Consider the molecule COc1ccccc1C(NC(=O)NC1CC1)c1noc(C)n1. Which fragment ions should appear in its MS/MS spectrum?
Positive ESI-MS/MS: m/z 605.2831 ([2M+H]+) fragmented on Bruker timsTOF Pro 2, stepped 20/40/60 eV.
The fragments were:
strong (>30%): 107.050 [C7H7O+] 203.082 [C11H11N2O2+] 303.146 [C15H19N4O3+]
medium (5-30%): 136.077 [C8H10NO+] 220.107 [C11H14N3O2+]
weak (<5%): 161.071 [C9H9N2O+]
